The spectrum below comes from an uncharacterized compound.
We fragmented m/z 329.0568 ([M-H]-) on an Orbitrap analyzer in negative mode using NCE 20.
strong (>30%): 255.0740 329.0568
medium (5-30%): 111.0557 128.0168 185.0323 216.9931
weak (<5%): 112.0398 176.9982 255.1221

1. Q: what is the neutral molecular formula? C14H13F3N2O2S
2. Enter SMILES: Cc1nc(SCC(=O)Nc2cccc(C(F)(F)F)c2)oc1C
